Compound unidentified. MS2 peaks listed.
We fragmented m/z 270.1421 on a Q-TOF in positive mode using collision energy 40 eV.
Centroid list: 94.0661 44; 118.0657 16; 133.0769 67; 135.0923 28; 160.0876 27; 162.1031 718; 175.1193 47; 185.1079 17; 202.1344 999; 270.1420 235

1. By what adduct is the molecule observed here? [M+H]+
2. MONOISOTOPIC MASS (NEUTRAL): 269.1340
3. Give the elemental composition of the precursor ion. C13H18F2N3O+
4. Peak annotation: 202.1344 C12H16N3+, 162.1031 C9H12N3+
5. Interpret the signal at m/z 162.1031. C9H12N3+
6. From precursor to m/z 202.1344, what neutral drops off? CH2F2O
7. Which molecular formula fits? C13H17F2N3O
8. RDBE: 6
9. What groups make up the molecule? pyrrolidine, pyrimidine
10. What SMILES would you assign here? Cc1cc(N2CCC(OC(F)F)C2)nc(C2CC2)n1
11. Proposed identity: 2-cyclopropyl-4-[(3S)-3-(difluoromethoxy)pyrrolidin-1-yl]-6-methylpyrimidine
